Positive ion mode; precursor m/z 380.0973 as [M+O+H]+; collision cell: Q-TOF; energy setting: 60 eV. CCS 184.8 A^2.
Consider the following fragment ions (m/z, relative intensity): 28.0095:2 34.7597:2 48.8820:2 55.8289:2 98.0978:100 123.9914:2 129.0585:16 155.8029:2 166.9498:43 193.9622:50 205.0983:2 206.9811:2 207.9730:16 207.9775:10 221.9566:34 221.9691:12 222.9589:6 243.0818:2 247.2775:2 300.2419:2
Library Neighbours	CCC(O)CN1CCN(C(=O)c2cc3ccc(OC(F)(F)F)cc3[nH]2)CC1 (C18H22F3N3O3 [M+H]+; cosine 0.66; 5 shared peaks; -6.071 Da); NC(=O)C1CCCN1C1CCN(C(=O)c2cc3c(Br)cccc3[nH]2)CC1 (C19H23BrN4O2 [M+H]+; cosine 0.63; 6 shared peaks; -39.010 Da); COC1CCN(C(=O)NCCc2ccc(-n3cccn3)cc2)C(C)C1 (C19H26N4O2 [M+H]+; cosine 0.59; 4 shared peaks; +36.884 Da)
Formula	C17H22BrN3O
Fragments	221.9566 C9H5BrNO+, 193.9622 C8H5BrN+, 98.0978 C6H12N+
Smiles	CN(C)C1CCCN(C(=O)c2cc3c(Br)cccc3[nH]2)CC1
